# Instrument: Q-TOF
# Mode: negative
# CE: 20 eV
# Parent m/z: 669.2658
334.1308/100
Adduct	[2M-H]-
Formula	C17H21NO6
Fragments	334.1308 C17H20NO6-
